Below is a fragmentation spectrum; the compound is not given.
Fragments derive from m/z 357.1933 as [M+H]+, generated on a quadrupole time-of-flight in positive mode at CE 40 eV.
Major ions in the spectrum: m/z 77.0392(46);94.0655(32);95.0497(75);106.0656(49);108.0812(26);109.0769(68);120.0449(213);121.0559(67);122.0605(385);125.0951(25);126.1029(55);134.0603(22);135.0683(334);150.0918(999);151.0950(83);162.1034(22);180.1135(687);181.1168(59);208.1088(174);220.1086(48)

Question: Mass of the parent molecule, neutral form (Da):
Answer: 356.1848
Question: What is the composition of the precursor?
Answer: C19H25N4O3+
Question: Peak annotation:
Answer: 208.1088 C10H14N3O2+; 180.1135 C9H14N3O+; 150.0918 C9H12NO+; 122.0605 C7H8NO+; 120.0449 C7H6NO+
Question: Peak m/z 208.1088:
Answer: C10H14N3O2+
Question: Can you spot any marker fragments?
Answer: 77.0392 = phenyl
Question: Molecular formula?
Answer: C19H24N4O3
Question: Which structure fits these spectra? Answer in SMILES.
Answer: c1(C)nn(C)c(C)c1NC(=O)C1CC(=O)N(c2ccccc2OCC)C1
